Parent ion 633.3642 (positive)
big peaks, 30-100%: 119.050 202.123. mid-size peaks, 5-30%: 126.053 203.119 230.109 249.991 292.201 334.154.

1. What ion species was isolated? [2M+H]+
2. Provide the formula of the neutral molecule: C18H24N2O3
3. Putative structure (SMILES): Cc1cccc(C(=O)N2CCCCC2C(=O)N2CCOCC2)c1
4. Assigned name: 4-[1-(3-methylbenzoyl)piperidine-2-carbonyl]morpholine
5. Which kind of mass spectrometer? Bruker timsTOF Pro 2
6. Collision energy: 60 eV
7. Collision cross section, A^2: 249.5
